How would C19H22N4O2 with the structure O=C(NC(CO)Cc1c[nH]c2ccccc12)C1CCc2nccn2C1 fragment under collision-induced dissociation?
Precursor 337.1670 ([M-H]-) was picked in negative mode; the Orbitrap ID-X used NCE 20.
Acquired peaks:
| m/z | rel. int. |
|---|---|
| 164.0822 | 14 |
| 172.0762 | 6 |
| 189.1028 | 2 |
| 337.1665 | 100 |
